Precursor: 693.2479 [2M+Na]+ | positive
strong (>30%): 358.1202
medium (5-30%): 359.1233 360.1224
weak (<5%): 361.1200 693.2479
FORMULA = C16H21N3O3S
PRECURSOR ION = C32H42N6NaO6S2+
INSTRUMENT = Bruker timsTOF Pro 2
COLLISION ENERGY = 20 eV
CCS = 261.8
